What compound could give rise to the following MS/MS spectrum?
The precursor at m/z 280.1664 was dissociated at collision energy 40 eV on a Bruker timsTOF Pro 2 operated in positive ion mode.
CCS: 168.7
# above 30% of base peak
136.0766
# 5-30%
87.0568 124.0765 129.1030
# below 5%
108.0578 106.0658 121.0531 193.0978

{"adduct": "[M+H]+", "formula": "C14H21N3O3", "smiles": "COc1cccc(NC(=O)CN(CC(N)=O)C(C)C)c1"}
